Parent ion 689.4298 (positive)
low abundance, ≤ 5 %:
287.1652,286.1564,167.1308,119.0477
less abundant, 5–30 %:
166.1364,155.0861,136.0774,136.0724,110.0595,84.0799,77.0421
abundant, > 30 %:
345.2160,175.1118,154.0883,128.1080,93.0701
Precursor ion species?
[2M+H]+
So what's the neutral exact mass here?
344.2100
What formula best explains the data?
C20H28N2O3
Annotate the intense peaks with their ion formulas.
154.0883 C8H12NO2+, 128.1080 C7H14NO+, 93.0701 C7H9+
Indicative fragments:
84.0799 = tetrahydropyridinium (piperidine type)
Anyone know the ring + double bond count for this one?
8
SMILES:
COc1ccc2c(c1)CCCC2CNC(=O)N1C2CCC1CC(O)C2
MS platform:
Bruker timsTOF Pro 2
Which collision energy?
60 eV
Collision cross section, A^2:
266.8
